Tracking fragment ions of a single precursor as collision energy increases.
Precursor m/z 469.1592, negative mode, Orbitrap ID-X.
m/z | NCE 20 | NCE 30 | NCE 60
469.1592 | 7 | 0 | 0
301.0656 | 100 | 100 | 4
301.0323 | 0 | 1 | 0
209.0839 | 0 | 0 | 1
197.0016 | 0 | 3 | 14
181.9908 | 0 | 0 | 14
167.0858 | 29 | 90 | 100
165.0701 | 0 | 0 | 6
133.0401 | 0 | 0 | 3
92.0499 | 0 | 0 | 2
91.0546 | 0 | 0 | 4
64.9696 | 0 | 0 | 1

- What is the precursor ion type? [M-H]-
- Main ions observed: 197.0016 C7H5N2O3S-, 181.9908 C7H4NO3S-
- MolecularFormula: C28H26N2O3S
- Molecular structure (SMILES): O=C(Nc1ccc(S(=O)(=O)NCCc2ccccc2)cc1)C(c1ccccc1)c1ccccc1
